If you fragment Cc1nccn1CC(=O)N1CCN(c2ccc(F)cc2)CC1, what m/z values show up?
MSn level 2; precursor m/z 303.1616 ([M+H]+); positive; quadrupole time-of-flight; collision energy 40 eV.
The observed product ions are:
strong (>30%): 179.098 [C10H12FN2+] 150.072 [C9H9FN+] 123.056 [C6H7N2O+] 95.061 [C5H7N2+]
medium (5-30%): 303.161 [C16H20FN4O+] 193.114 [C11H14FN2+] 178.090 [C10H11FN2+] 138.072 [C8H9FN+] 136.056 [C8H7FN+] 122.040 [C7H5FN+]
weak (<5%): 181.114 [C10H14FN2+] 178.067 [C10H9FNO+] 162.072 [C10H9FN+] 152.087 [C9H11FN+] 135.048 [C8H6FN+] 70.066 [C4H8N+]
CCS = 178.6
